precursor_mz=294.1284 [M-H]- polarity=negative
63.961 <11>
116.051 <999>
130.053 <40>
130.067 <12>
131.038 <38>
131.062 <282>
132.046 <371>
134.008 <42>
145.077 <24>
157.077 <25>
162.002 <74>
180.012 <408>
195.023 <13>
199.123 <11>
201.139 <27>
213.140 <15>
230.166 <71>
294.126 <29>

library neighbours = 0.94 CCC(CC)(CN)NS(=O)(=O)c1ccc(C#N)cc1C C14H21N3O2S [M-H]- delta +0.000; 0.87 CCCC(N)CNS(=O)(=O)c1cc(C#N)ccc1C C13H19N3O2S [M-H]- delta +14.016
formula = C14H21N3O2S
fragments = 180.012 C8H6NO2S-, 162.002 C8H4NOS-, 134.008 C7H4NS-, 116.051 C8H6N-
smiles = CCCCC(CN)NS(=O)(=O)c1ccc(C#N)cc1C
instrument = Bruker timsTOF Pro 2
collision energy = 40 eV
ccs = 165.7
